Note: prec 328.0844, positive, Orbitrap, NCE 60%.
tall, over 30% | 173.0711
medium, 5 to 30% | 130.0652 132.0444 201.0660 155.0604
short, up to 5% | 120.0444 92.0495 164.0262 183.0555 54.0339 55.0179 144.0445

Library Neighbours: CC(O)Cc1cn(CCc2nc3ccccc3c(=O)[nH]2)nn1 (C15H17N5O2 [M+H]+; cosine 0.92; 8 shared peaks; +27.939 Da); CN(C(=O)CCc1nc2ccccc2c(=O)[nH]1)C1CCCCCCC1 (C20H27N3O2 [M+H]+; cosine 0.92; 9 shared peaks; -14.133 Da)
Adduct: [M+H]+
Formula: C17H14ClN3O2
Precursor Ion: C17H15ClN3O2+
Fragments: 201.0660 C11H9N2O2+, 173.0711 C10H9N2O+, 155.0604 C10H7N2+, 132.0444 C8H6NO+, 130.0652 C9H8N+, 120.0444 C7H6NO+, 92.0495 C6H6N+
Smiles: O=C(CCc1nc(=O)c2ccccc2[nH]1)Nc1cccc(Cl)c1
